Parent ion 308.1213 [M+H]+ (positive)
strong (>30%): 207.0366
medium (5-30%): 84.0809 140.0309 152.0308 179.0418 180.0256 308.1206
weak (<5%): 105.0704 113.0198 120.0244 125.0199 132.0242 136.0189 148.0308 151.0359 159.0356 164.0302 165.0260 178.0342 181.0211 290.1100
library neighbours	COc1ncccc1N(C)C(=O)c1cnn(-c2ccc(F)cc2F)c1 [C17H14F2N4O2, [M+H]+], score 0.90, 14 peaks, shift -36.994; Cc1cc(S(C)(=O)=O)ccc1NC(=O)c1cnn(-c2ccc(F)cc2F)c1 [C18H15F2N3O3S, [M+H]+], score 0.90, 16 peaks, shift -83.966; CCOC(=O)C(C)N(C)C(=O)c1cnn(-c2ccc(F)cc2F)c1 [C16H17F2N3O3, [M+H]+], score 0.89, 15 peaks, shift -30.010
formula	C15H15F2N3O2
fragments	207.0366 C10H5F2N2O+, 179.0418 C9H5F2N2+, 113.0198 C6H3F2+, 84.0809 C5H10N+
groups	amide, alcohol, benzene ring, pyrrolidine, pyrazole, aryl fluoride
smiles	O=C(c1cnn(-c2ccc(F)cc2F)c1)N1CCCC1CO
instrument	Bruker timsTOF Pro 2
collision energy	20/40/60 eV combined
ccs	169.0
